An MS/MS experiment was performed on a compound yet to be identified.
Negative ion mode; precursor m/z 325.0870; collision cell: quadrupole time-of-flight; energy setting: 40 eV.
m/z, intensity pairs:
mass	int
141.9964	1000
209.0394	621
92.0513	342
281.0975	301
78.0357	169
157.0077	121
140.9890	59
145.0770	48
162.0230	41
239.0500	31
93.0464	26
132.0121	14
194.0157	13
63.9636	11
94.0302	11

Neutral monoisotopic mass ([M-H]-): 325.0870 + 1.0073 = 326.0943 Da
Of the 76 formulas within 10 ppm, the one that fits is C14H18N2O5S (+1.9 ppm, RDBE 7).
MS2 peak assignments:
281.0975 C13H17N2O3S-, loss of carbon dioxide (CO2)
209.0394 C9H9N2O2S-, loss of C5H8O3
157.0077 C5H5N2O2S-, loss of C9H12O3
141.9964 C5H4NO2S-, loss of C9H13NO3
140.9890 C5H3NO2S-, loss of C9H14NO3
92.0513 C6H6N-, loss of C8H11NO5S
78.0357 C5H4N-, loss of C9H13NO5S
Substructure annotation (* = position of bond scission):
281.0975 *c1ccc(S(=O)(=O)NC2(CC=C)CCOCC2)cn1
157.0077 *NS(=O)(=O)c1ccc(*)nc1
141.9964 *c1ccc(S(*)(=O)=O)cn1
140.9890 *c1ccc(S(*)(=O)=O)cn1
Final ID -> C=CCC1(NS(=O)(=O)c2ccc(C(=O)O)nc2)CCOCC1 | C14H18N2O5S
